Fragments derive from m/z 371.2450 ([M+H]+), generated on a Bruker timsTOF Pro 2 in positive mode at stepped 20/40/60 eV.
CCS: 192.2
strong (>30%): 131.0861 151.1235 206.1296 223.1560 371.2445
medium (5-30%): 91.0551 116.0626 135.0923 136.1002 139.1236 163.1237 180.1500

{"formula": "C21H30N4O2", "smiles": "CC(C)c1nc2c(n1C)CCN(C(=O)NC(CCCO)c1ccccc1)C2", "name": "N-(4-hydroxy-1-phenylbutyl)-1-methyl-2-(propan-2-yl)-1H,4H,5H,6H,7H-imidazo[4,5-c]pyridine-5-carboxamide"}
